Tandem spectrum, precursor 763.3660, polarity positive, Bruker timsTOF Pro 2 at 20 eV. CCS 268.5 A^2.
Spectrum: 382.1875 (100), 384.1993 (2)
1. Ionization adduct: [2M+H]+
2. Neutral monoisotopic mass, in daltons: 381.1801
3. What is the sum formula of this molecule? C20H23N5O3
4. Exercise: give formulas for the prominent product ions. 382.1875 C20H24N5O3+
